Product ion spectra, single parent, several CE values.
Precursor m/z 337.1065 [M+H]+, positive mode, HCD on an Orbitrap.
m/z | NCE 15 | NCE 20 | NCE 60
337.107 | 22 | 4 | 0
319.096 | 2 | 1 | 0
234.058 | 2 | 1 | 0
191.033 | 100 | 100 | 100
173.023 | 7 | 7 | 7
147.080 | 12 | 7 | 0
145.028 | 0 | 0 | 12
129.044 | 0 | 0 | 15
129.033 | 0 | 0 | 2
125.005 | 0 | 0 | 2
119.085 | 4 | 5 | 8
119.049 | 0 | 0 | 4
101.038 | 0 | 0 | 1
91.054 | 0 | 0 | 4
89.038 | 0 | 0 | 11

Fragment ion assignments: 191.033 C10H7O4+, 147.080 C10H11O+, 145.028 C9H5O2+, 89.038 C7H5+. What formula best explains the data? C20H16O5. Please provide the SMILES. Cc1ccc(C(=O)COC(=O)c2cc3ccccc3oc2=O)cc1C. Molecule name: 2-(3,4-dimethylphenyl)-2-oxoethyl 2-oxo-2H-chromene-3-carboxylate.
